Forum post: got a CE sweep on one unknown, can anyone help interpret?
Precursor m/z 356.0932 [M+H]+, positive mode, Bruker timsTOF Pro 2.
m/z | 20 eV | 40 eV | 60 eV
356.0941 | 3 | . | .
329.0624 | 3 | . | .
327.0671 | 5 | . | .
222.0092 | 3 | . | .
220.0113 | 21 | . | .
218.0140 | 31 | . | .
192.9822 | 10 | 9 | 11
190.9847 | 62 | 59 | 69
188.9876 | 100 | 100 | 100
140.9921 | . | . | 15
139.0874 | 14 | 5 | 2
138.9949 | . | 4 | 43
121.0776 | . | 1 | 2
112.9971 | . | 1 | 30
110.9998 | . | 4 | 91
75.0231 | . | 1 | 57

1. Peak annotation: 218.0140 C9H10Cl2NO+, 188.9876 C8H7Cl2O+, 139.0874 C7H11N2O+, 138.9949 C7H4ClO+, 110.9998 C6H4Cl+
2. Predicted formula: C16H19Cl2N3O2
3. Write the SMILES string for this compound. n1cc(C2OCCC2CNCc2cc(Cl)c(OC)cc2Cl)c[nH]1
4. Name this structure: [(2,5-dichloro-4-methoxyphenyl)methyl]({[(2S,3R)-2-(1H-pyrazol-4-yl)oxolan-3-yl]methyl})amine
